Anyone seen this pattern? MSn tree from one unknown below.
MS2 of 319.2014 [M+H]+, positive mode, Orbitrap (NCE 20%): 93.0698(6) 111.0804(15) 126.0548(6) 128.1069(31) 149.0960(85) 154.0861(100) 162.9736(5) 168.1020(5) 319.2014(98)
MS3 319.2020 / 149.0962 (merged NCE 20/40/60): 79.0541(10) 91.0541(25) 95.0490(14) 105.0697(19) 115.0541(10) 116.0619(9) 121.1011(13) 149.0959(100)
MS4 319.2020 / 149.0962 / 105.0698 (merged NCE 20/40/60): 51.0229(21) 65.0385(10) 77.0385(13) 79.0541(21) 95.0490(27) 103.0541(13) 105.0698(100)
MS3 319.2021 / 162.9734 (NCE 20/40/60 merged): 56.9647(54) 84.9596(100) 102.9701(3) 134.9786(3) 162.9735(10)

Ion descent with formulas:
C18H27N2O3+, minus C8H14N2O2 gives C10H13O+, minus C2H4O gives C8H9+
FORMULA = C18H26N2O3
SMILES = Cc1cc(CCNC(=O)N2CCC3(CCOC3)C2)cc(C)c1O
